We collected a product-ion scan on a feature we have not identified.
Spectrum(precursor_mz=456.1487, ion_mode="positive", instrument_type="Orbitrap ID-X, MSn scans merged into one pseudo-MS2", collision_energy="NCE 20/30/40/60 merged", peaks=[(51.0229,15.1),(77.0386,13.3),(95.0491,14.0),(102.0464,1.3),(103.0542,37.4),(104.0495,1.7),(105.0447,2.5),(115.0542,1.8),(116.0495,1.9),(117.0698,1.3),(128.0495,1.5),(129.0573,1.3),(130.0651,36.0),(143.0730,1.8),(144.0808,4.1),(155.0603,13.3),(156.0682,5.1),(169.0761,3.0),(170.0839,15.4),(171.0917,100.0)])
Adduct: [M+H]+
Formula: C25H21N5O2S
Smiles: Cn1ccnc1C(NC(=O)c1cnc2sc(Cc3ccccc3)cn2c1=O)c1ccccc1
